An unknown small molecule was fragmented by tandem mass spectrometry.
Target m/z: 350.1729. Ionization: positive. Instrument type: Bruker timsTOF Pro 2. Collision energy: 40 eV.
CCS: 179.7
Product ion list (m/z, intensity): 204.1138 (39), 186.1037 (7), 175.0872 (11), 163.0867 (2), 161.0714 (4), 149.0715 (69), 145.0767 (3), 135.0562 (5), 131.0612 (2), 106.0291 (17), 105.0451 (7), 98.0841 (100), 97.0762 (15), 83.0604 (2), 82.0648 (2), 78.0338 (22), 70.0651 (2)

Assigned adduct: [M+H]+. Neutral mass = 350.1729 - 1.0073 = 349.1656 Da.
Accurate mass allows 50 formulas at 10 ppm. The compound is C18H19N7O (+1.5 ppm, 13 rings plus double bonds).
Candidate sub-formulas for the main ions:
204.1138 C11H14N3O+, loss of C7H6N4
149.0715 C8H9N2O+, loss of C10H11N5
106.0291 C6H4NO+, loss of C12H16N6
98.0841 C5H10N2+, loss of C13H10N5O
78.0338 C5H4N+, loss of C13H16N6O
Fragments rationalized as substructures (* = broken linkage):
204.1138 *CN1CCN(C(=O)c2ccccn2)CC1
106.0291 *C(=O)c1ccccn1
98.0841 *CN1CCN(*)CC1
78.0338 *c1ccccn1
It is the C18H19N7O compound drawn as O=C(c1ccccn1)N1CCN(Cc2nnnn2-c2ccccc2)CC1.
